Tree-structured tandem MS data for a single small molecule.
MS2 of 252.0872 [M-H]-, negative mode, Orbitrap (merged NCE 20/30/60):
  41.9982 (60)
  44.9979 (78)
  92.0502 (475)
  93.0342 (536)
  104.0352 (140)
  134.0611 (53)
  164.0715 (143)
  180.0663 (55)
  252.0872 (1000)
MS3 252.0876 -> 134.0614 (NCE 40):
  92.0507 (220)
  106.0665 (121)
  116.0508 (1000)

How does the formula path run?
C12H14NO5- -(C4H6O4)-> C8H8NO-
FORMULA	C12H15NO5
SMILES	C(=O)(O)C(O)CNC(=O)C(C)Oc1ccccc1
